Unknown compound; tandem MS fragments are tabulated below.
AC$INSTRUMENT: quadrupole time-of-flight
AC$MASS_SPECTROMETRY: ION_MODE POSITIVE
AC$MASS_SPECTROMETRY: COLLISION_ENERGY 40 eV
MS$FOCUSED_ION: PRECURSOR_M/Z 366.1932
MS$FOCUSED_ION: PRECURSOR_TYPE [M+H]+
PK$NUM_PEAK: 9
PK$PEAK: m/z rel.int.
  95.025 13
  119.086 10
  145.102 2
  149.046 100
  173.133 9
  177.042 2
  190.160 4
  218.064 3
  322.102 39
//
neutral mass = 365.1852
precursor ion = C20H24N5O2+
formula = C20H23N5O2
groups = amide, benzene ring, piperidine, pyrazole
smiles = Cc1cccc(C2CCCCN2C(=O)Cn2ncn3nccc3c2=O)c1C
